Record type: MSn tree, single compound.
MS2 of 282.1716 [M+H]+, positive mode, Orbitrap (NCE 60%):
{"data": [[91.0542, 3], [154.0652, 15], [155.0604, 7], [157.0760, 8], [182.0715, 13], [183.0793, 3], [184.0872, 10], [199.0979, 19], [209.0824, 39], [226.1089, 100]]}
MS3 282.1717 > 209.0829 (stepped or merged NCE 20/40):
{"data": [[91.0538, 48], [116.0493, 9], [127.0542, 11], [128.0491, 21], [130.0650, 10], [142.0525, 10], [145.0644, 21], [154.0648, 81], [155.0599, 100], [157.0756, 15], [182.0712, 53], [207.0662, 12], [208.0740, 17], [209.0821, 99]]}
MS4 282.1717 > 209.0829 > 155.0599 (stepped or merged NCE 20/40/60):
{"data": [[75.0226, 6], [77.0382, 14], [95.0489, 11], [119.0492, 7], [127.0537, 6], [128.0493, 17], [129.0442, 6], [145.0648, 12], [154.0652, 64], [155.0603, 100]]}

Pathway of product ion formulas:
C16H20N5+ -(C4H11N)-> C12H9N4+ -(C2H2N2)-> C10H7N2+
Formula	C16H19N5
Class	Pyrazoles
Smiles	c1cc(C)ccc1-c1nn(C(C)(C)C)c2ncnc(N)c12
